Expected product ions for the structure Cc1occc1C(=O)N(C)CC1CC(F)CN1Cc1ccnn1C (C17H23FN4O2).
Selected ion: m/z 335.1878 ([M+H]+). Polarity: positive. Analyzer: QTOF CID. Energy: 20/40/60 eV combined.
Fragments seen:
95.0607: 100, 109.0289: 11, 196.1255: 5, 203.0824: 6, 253.1357: 2, 304.1460: 4, 335.1888: 40
CCS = 173.8
